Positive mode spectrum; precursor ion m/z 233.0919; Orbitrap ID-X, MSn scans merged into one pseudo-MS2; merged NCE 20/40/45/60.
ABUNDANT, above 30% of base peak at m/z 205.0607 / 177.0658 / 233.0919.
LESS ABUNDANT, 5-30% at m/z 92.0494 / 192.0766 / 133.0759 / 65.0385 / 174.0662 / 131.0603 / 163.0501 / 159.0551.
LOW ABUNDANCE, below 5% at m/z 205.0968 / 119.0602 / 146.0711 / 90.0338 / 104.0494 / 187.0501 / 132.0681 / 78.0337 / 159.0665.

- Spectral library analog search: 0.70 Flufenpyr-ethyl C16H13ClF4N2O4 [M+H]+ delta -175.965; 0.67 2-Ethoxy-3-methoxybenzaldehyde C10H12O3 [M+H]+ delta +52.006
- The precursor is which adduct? [M+H]+
- From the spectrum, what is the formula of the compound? C12H12N2O3
- SMILES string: CCn1c(=O)c(C)nc2cc(C(=O)O)ccc21
